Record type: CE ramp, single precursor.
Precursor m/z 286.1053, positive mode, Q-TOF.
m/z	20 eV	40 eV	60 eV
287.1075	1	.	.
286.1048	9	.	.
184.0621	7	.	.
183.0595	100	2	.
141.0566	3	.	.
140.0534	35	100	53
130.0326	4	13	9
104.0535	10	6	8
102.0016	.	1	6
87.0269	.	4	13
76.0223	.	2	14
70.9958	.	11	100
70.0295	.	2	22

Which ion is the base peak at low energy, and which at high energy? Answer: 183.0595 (C8H11N2OS+) and 70.9958 (C3H3S+), respectively.
Which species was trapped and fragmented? [M+H]+
Q: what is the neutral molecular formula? C12H19N3OS2
SMILES: C1CN(C(=O)NCc2csc(C(C)C)n2)CCS1
